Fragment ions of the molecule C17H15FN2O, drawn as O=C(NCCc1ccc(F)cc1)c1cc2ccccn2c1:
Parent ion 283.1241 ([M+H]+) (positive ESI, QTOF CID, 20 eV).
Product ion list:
118.0654:100.0
283.1250:60.8
144.0447:16.0
123.0608:10.3
